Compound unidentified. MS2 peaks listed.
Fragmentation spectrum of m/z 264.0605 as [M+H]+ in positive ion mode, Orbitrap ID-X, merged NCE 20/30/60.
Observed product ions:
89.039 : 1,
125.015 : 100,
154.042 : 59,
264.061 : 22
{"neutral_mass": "263.0535", "precursor_ion": "C14H15ClNS+", "fragments": "154.042 C8H9ClN+; 125.015 C7H6Cl+", "diagnostic_ions": "125.015 = chlorobenzyl", "formula": "C14H14ClNS", "rdbe": "8", "class": "Organoheterocyclic compounds > Thienopyridines", "groups": "tertiary amine, benzene ring, thiophene, aryl chloride", "smiles": "Clc1ccccc1CN1CCc2sccc2C1", "name": "ticlopidine"}
